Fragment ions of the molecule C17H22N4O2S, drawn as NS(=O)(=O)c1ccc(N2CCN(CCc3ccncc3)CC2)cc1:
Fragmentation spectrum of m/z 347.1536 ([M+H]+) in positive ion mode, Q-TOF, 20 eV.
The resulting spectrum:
**major, 30-100%** 254.097 [C11H16N3O2S+] 347.154 [C17H23N4O2S+]
**moderate, 5-30%** 106.066 [C7H8N+] 256.095 330.127 [C17H20N3O2S+]
**minor, 0-5%** 266.164 [C17H20N3+]
CCS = 170.0
